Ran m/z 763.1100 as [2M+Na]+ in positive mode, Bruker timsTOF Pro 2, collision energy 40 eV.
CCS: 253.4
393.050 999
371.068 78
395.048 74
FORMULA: C16H13F3N2O3S
RDBE: 10
